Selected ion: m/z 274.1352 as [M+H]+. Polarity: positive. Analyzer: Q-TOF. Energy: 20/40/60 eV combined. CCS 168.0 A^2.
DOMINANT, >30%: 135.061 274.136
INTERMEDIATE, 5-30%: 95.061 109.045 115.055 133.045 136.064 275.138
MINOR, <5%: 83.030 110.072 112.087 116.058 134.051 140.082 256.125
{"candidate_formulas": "C15H16FN3O (+0.7 ppm), C18H15N3 (+4.9 ppm), C13H21FNO2P (-5.4 ppm); 16 CHNOPSFCl formulas within 10 ppm", "formula": "C15H16FN3O", "fragments": "135.061 C9H8F+, 133.045 C9H6F+, 115.055 C9H7+", "name": "N-(1,5-dimethyl-1H-pyrazol-4-yl)-5-fluoro-2,3-dihydro-1H-indene-1-carboxamide", "smiles": "Cc1c(NC(=O)C2CCc3cc(F)ccc32)cnn1C"}
